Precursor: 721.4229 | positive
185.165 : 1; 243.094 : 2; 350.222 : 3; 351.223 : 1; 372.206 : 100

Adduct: [2M+Na]+
Formula: C19H28FN3O2
Rdbe: 7
Smiles: Cc1cc(NCC(=O)N2CCC(C(=O)N(C)C(C)C)CC2)ccc1F
Instrument: Bruker timsTOF Pro 2
Collision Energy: stepped 20/40/60 eV
Ccs: 258.1
